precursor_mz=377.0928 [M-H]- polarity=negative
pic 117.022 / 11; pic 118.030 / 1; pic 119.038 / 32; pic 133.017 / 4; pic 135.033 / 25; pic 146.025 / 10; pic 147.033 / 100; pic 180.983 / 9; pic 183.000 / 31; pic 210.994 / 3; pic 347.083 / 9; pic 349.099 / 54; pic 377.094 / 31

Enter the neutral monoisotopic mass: 378.0998. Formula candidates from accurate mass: C14H12F2N8O3 (+0.1 ppm), C16H18N4O5S (+0.8 ppm), C15H21Cl2FN4O2 (-6.6 ppm), C16H15FN4O6 (+6.6 ppm); 153 CHNOPSFCl formulas within 10 ppm. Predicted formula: C16H18N4O5S. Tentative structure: Cn1cc(C2CN(S(=O)(=O)c3ccc4c(c3)NC(=O)CO4)CCO2)cn1. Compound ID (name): 6-{[2-(1-methyl-1H-pyrazol-4-yl)morpholin-4-yl]sulfonyl}-3,4-dihydro-2H-1,4-benzoxazin-3-one. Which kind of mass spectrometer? Bruker timsTOF Pro 2. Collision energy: 40 eV. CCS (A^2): 179.6.
